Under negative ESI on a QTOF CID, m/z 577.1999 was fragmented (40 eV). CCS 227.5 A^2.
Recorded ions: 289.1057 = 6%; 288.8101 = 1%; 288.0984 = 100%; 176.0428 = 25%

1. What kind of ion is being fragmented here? [2M-H]-
2. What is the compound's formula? C12H14F3N3O2
